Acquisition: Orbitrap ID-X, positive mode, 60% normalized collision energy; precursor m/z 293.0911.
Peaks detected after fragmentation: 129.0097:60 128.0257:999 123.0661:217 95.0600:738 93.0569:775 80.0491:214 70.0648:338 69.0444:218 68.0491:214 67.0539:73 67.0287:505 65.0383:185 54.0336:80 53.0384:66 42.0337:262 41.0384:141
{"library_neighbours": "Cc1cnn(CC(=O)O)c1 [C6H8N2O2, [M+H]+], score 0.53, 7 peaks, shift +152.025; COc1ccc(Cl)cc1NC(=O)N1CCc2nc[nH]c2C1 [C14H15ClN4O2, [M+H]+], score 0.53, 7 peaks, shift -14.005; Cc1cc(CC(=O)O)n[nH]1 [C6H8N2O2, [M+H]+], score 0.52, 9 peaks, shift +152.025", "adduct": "[M+H]+", "candidate_formulas": "C12H13ClN6O (-0.4 ppm), C17H12N2O3 (-3.3 ppm), C9H14ClFN6O2 (-4.3 ppm), C10H17N2O6P (+4.8 ppm); 23 CHNOPSFCl formulas within 5 ppm", "formula": "C12H13ClN6O", "fragments": "128.0257 C6H7ClN+; 123.0661 C5H7N4+; 95.0600 C5H7N2+; 93.0569 C6H7N+; 80.0491 C5H6N+; 70.0648 C4H8N+; 68.0491 C4H6N+; 41.0384 C3H5+", "smiles": "n1n[nH]nc1C1(NC(=O)Nc2cccc(Cl)c2)CCC1"}
